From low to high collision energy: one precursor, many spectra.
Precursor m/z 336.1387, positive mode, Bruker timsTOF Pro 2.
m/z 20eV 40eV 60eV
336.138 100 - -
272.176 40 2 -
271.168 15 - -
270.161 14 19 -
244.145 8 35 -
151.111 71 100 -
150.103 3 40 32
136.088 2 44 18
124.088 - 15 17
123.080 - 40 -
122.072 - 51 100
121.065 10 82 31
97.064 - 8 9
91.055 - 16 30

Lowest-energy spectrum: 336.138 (C16H22N3O3S+) on top. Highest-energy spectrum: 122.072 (C6H8N3+) on top.
ADDUCT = [M+H]+
FORMULA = C16H21N3O3S
SMILES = COc1cccc(CS(=O)(=O)Cc2nnc(C3CCC3)n2C)c1
